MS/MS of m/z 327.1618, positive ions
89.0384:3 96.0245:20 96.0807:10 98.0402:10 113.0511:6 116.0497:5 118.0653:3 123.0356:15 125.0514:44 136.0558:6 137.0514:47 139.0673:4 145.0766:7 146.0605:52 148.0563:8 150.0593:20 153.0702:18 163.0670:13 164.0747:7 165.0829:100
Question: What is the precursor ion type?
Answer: [M+H]+
Question: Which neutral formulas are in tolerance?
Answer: C12H27ClN4O2S (+0.6 ppm), C18H19FN4O (+0.7 ppm), C15H28F2OS2 (-1.4 ppm), C17H23FO5 (+4.8 ppm); 41 CHNOPSFCl formulas within 10 ppm
Question: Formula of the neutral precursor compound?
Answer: C18H19FN4O
Question: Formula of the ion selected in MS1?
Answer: C18H20FN4O+
Question: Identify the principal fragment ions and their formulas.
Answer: 165.0829 C9H10FN2+, 163.0670 C9H8FN2+, 150.0593 C8H7FN2+, 146.0605 C9H8NO+, 137.0514 C7H6FN2+, 125.0514 C6H6FN2+, 123.0356 C6H4FN2+, 96.0245 C5H3FN+
Question: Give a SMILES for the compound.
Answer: COc1cc(CNC2CCN(c3ncccc3F)C2)ccc1C#N
Question: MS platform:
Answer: Bruker timsTOF Pro 2
Question: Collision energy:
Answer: 40 eV
Question: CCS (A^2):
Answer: 167.8
